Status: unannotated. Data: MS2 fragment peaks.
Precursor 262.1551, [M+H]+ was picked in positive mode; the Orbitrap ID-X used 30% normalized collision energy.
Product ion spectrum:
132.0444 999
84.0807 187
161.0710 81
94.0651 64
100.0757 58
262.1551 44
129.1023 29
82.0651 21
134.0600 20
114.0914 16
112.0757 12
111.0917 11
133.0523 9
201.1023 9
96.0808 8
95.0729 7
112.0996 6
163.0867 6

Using [M+H]+, the arithmetic 262.1551 - 1.0073 gives 261.1478 Da for M.
4 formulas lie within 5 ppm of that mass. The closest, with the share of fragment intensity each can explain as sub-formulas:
C14H19N3O2 +0.4 ppm, 100%
C7H19N9S -2.3 ppm, 20%
C9H20ClN7 +3.6 ppm, 20%
C11H20FN3O3 -4.0 ppm, 27%
Fragment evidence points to C14H19N3O2; deviation +0.4 ppm, 7 rings plus double bonds.
With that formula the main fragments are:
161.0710 C9H9N2O+, loss of C5H11NO
132.0444 C8H6NO+, loss of C6H14N2O
100.0757 C5H10NO+, loss of C9H10N2O
94.0651 C6H8N+, loss of C8H12N2O2
84.0807 C5H10N+, loss of C9H10N2O2
Final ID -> CN1CCC(O)(CNCc2cc3cnccc3o2)C1 | C14H19N3O2
